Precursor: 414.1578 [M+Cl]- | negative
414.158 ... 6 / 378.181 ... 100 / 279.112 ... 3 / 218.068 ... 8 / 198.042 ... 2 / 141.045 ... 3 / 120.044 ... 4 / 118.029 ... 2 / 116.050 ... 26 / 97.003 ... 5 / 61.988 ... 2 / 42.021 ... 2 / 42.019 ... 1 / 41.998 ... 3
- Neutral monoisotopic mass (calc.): 379.1896
- Candidate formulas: C17H26ClN7O (-0.9 ppm), C11H27F2N5O7 (+1.4 ppm), C22H25N3O3 (-3.1 ppm); 29 CHNOPSFCl formulas within 5 ppm
- Formula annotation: C22H25N3O3
- Composition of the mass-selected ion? C22H25ClN3O3-
- Assign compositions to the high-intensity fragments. 378.181 C22H24N3O3-, 120.044 C7H6NO-, 116.050 C8H6N-
- double_bond_equivalents: 12
- Can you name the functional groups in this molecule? amide, methoxy, benzene ring, indole
- Identified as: EiM08-08769
- In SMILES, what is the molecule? COc1ccc(CNC(=O)C(NC(=O)c2cc3ccccc3[nH]2)C(C)C)cc1
- Which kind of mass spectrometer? Orbitrap ID-X
- Which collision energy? stepped or merged NCE 15/20/60
